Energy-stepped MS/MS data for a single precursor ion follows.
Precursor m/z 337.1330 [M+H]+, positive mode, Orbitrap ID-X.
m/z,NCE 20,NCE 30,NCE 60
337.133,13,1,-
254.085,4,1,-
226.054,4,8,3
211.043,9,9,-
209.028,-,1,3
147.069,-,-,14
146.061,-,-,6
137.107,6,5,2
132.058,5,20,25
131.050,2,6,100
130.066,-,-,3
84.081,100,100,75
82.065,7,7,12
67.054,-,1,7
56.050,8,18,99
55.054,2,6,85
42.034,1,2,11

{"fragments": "84.081 C5H10N+, 82.065 C5H8N+, 56.050 C3H6N+, 55.054 C4H7+, 42.034 C2H4N+", "formula": "C15H20N4O3S", "smiles": "CS(=O)(=O)c1cccc(OCc2cn(C3CCNCC3)nn2)c1"}
